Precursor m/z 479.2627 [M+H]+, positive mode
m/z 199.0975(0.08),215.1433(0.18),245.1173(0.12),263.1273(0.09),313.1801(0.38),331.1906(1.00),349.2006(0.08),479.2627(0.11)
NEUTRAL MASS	478.2567
FORMULA	C26H38O8
CLASS	Organoheterocyclic compounds / Naphthopyrans
GROUPS	ester, lactone, epoxide
SMILES	CC(=O)OC1C(OC(=O)C(C)C)C2(C)OC3(CCC2(C)C2CCCC4(CO4)C12C)COC(=O)C3
INSTRUMENT	Orbitrap ID-X, MSn scans merged into one pseudo-MS2
COLLISION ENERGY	NCE 20/30/40/60 merged
